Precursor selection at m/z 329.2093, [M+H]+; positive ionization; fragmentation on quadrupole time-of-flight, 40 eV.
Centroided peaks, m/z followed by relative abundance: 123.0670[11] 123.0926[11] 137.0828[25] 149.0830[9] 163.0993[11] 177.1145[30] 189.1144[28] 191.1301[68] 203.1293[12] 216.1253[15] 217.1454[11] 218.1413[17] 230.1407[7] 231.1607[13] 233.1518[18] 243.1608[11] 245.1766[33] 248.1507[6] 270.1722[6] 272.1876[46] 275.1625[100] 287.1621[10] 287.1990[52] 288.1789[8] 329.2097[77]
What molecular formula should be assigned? C17H24N6O
Q: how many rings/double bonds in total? 9
SMILES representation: Cc1nc(CC2CCCN(c3cc(NCC4CC4)ncn3)C2)no1
Proposed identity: N-(cyclopropylmethyl)-6-{3-[(5-methyl-1,2,4-oxadiazol-3-yl)methyl]piperidin-1-yl}pyrimidin-4-amine
